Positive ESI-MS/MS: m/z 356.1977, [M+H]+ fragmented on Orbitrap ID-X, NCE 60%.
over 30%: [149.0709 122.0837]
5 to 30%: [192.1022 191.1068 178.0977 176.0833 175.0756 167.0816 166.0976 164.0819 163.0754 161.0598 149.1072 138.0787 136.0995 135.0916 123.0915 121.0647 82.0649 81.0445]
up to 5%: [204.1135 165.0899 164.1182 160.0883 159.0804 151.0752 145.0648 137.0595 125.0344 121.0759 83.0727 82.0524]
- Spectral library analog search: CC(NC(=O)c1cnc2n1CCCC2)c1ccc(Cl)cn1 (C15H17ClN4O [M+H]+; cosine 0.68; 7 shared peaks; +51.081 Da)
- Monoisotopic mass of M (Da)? 355.1896
- Candidate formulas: C20H25N3O3 (+2.3 ppm), C10H23F6N7 (-4.2 ppm), C12H30ClN7OS (-4.7 ppm); 23 CHNOPSFCl formulas within 5 ppm
- State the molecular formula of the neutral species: C20H25N3O3
- Main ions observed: 175.0756 C11H11O2+; 164.0819 C8H10N3O+; 149.0709 C8H9N2O+; 123.0915 C7H11N2+; 122.0837 C7H10N2+
- What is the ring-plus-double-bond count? 10
- Which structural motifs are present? amide, methoxy, benzene ring, pyrrolidine, imidazole
- Structure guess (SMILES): COc1ccc(C2CCCN2C(=O)c2cnc3n2CCCC3)c(OC)c1
